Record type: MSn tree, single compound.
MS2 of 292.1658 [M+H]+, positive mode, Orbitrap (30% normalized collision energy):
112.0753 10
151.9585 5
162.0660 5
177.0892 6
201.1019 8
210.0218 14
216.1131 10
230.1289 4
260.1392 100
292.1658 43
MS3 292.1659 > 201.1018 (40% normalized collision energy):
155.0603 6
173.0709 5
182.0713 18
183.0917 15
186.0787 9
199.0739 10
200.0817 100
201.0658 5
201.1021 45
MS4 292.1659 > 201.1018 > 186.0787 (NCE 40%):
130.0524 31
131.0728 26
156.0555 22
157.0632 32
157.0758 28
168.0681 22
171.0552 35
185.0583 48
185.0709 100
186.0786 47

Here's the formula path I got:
C15H22N3O3+ -(C3H9NO2)-> C12H13N2O+ -(CH3)-> C11H10N2O+
formula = C15H21N3O3
smiles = COC1(CNc2cc(C)nc3onc(C)c23)CCOCC1
